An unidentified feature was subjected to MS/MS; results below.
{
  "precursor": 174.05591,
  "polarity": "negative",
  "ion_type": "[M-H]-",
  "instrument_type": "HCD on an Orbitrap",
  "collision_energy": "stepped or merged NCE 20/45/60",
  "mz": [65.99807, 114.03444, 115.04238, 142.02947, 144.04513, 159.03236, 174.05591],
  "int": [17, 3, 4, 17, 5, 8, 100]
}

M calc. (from [M-H]-): 174.05591 + 1.0073 = 175.0632 Da
Within 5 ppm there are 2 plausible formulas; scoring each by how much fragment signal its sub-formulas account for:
C10H9NO2 -0.8 ppm, 100%
C5H10ClN5 +4.1 ppm, 0%
A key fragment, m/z 142.02947, matches C9H4NO- derived from C10H9NO2 and has no counterpart in C5H10ClN5.
The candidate C10H9NO2 wins on explained fragment intensity; error -0.8 ppm, RDBE 7.
Assigned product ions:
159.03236 C9H5NO2-, loss of a methyl radical (CH3)
144.04513 C9H6NO-, loss of formaldehyde (CH2O)
142.02947 C9H4NO-, loss of methanol (CH4O)
115.04238 C8H5N-, loss of C2H3O2
114.03444 C8H4N-, loss of C2H4O2
Here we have Methyl indole-3-carboxylate, C10H9NO2, whose SMILES is COC(=O)c1c[nH]c2ccccc12.
What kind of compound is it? Organoheterocyclic compounds > Indoles and derivatives > Indolecarboxylic acids and derivatives
